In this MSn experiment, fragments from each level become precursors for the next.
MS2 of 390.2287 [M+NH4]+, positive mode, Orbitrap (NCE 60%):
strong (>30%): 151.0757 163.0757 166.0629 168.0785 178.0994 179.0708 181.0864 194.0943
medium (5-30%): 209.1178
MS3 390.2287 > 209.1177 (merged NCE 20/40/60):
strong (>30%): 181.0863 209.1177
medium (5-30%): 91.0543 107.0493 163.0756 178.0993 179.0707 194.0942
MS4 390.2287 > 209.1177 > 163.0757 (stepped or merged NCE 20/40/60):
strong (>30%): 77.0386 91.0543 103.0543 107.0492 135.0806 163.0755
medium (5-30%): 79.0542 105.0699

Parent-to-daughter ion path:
C22H32NO5+ -(C10H15NO2)-> C12H17O3+ -(C2H6O)-> C10H11O2+
Give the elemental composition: C22H28O5
Give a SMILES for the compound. C=CCc1ccc(OC(C)Cc2cc(OC)c(OC)c(OC)c2)c(OC)c1
